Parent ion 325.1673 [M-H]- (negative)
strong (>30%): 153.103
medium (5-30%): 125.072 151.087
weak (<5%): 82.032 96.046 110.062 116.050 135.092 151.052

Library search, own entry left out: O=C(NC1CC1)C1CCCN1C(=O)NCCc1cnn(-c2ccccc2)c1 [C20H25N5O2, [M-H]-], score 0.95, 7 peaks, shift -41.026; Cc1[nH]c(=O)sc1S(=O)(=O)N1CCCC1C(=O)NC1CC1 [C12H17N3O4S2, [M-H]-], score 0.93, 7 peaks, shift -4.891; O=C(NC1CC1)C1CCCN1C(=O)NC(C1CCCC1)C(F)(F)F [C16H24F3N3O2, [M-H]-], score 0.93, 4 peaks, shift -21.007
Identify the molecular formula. C18H22N4O2
Predicted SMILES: C(=O)(NC1CC1)C1CCCN1C(=O)NCCc1cccc(C#N)c1
Instrument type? Bruker timsTOF Pro 2
Which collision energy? 40 eV
CCS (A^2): 190.9
